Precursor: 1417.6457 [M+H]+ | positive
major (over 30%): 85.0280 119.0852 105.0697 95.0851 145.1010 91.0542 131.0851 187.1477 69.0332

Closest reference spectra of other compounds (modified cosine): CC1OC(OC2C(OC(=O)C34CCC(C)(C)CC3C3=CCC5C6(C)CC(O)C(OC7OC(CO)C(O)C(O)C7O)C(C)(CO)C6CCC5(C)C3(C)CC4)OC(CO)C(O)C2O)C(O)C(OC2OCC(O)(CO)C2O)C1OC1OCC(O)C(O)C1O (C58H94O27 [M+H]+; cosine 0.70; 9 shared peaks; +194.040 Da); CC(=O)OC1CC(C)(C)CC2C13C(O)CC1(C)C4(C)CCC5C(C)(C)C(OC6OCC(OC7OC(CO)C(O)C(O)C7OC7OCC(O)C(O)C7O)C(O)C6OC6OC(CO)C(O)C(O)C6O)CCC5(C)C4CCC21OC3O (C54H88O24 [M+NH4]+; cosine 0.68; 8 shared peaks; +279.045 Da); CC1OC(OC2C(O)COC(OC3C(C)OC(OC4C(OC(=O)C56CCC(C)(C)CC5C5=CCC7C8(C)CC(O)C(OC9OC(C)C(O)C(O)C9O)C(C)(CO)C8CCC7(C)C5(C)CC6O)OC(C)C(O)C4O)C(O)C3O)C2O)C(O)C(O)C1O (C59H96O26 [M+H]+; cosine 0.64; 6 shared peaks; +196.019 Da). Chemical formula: C64H104O34. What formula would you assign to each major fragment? 85.0280 C4H5O2+, 69.0332 C4H5O+. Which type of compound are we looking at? Lipids and lipid-like molecules / Prenol lipids. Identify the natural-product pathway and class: Terpenoids > Triterpenoids. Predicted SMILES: CC1OC(OC2C(OC(=O)C34CCC(C)(C)CC3C3=CCC5C6(C)CC(O)C(OC7OC(COC8OC(COC9OC(CO)C(O)C(O)C9O)C(O)C(O)C8O)C(O)C(O)C7O)C(CO)(CO)C6CCC5(C)C3(C)CC4O)OCC(O)C2O)C(O)C(O)C1OC1OCC(O)C(O)C1O. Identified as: Deapi-platycoside E. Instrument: Orbitrap ID-X. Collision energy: NCE 60%.
